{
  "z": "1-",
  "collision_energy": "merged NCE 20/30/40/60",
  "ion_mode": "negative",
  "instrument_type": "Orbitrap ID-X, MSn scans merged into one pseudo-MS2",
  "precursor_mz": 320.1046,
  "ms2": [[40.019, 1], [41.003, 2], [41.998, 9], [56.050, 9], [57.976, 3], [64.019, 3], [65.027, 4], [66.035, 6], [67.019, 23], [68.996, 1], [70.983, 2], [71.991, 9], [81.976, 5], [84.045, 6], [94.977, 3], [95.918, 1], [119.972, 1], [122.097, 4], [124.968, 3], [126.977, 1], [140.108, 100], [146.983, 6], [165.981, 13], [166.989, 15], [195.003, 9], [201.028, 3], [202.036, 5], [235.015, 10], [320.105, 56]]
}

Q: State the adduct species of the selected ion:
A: [M-H]-
Q: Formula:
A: C13H18F3N3OS
Q: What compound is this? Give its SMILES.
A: CC(C)(C)NC(=O)C1CCN(c2nc(C(F)(F)F)cs2)C1
